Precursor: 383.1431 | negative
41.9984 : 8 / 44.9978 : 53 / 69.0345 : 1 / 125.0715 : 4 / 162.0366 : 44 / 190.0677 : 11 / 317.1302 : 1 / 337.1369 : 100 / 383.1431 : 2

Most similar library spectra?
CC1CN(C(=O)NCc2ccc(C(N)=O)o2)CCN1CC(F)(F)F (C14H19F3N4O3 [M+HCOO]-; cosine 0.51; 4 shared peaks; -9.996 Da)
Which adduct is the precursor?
[M+HCOO]-
What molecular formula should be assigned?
C17H20F2N2O3
MS2 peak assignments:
337.1369 C17H19F2N2O3-, 190.0677 C11H9FNO-, 162.0366 C9H5FNO-, 125.0715 C6H9N2O-, 41.9984 CNO-
Marker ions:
41.9984 = cyanate
Canonical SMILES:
C(=O)(N1CCC(O)(C(N)=O)CC1)C1(c2ccc(F)cc2F)CCC1
Instrument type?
Orbitrap ID-X
Energy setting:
NCE 15/20/60 merged
